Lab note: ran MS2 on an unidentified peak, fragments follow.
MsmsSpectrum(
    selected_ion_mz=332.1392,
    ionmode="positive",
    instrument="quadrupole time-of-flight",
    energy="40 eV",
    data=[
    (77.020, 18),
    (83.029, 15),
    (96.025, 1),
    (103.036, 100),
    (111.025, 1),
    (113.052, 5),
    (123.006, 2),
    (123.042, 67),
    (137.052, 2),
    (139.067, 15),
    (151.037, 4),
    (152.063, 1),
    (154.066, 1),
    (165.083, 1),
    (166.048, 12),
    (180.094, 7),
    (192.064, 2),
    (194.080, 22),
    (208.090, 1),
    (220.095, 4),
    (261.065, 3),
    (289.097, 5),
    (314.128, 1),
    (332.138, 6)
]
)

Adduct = [M+H]+
Formula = C15H17F4N3O
Smiles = O=C(N1CCN(c2ccc(F)cn2)CC1)C1(C(F)(F)F)CCC1
